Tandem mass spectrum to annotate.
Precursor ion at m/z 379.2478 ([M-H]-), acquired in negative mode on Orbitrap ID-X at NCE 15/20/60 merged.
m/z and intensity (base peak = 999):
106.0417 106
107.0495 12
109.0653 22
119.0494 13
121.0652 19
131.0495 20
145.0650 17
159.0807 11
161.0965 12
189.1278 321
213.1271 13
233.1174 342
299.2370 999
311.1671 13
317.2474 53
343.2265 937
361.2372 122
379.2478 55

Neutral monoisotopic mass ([M-H]-): 379.2478 + 1.0073 = 380.2551 Da
Of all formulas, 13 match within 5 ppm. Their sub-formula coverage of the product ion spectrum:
C23H37FOS +0.4 ppm, 51%
C20H38F2O2S -2.6 ppm, 47%
C22H36O5 -3.1 ppm, 68%
Discriminating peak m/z 233.1174: C22H36O5 explains as C14H17O3-; C23H37FOS has no candidate.
Highest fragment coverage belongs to C22H36O5, which deviates by -3.1 ppm and has RDBE 5.
Main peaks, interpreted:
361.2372 C22H33O4-, loss of water (H2O)
343.2265 C22H31O3-, loss of two waters (H4O2)
299.2370 C21H31O-, loss of CH4O4
233.1174 C14H17O3-, loss of C8H18O2
189.1278 C13H17O-, loss of C9H18O4
These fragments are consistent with Limaprost, C22H36O5 (CCCCC(C)CC(O)C=CC1C(O)CC(=O)C1CCCCC=CC(=O)O).
What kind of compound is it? Lipids and lipid-like molecules > Fatty Acyls > Fatty acids and conjugates
